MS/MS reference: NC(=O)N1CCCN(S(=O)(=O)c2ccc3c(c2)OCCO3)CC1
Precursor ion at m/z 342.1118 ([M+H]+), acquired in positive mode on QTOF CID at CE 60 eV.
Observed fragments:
strong (>30%): 107.0130 [C6H3O2+] 135.0444 [C8H7O2+]
medium (5-30%): 77.0389 [C6H5+] 79.0181 [C5H3O+] 151.0388 163.0450 [C9H9NS+]
weak (<5%): 79.0548 [C6H7+] 99.0920 [C5H11N2+]
Collision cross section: 174.7
